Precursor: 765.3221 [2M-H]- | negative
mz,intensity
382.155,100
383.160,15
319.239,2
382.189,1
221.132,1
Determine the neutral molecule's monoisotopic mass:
383.1645
Write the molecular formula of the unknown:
C21H22FN3O3
Which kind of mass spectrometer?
Bruker timsTOF Pro 2
CE:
40 eV
Collision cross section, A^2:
282.0
